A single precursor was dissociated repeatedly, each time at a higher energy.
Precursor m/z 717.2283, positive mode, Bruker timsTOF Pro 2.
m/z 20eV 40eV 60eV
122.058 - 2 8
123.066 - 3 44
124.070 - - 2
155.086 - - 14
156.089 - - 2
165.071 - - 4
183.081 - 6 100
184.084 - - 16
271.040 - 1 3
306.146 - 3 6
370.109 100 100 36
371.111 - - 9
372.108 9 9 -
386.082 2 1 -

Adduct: [2M+Na]+
Fragments: 370.109 C18H21NNaO4S+
Formula: C18H21NO4S
Smiles: S(=O)(=O)(Cc1ccccc1Oc1ccccc1)C(C)C(=O)N(C)C
